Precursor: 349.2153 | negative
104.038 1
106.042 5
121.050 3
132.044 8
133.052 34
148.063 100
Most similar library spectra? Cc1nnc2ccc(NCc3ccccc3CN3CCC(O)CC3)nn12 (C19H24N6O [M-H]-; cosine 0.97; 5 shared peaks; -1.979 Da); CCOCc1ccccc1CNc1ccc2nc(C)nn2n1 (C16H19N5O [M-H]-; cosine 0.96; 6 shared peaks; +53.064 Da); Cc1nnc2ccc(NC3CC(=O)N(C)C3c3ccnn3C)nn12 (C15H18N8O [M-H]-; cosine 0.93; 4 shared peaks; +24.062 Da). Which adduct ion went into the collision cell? [M-H]-. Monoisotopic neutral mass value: 350.2219. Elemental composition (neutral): C20H26N6. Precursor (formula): C20H25N6-. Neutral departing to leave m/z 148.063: C14H19N. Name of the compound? 3-methyl-N-({2-[(3-methylpiperidin-1-yl)methyl]phenyl}methyl)-[1,2,4]triazolo[4,3-b]pyridazin-6-amine. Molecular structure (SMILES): Cc1nnc2ccc(NCc3ccccc3CN3CCCC(C)C3)nn12. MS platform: Bruker timsTOF Pro 2. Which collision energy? 40 eV. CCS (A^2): 192.1.
